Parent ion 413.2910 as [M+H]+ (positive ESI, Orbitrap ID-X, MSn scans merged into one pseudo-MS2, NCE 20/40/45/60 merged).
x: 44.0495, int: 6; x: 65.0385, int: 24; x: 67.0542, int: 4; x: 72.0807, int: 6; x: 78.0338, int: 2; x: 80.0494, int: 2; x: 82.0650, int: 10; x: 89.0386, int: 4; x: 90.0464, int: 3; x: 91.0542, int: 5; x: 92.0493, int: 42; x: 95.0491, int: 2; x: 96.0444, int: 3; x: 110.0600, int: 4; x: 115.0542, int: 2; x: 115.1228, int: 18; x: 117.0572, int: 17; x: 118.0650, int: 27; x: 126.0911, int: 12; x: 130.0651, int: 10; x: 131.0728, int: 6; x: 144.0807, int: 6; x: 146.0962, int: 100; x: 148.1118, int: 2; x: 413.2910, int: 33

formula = C24H36N4O2
groups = amide; tertiary amine; pyridine; piperidine; piperazine
smiles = CCN1CCN(C(=O)CC2CCN(C(=O)C3(c4cccnc4)CCCC3)CC2)CC1
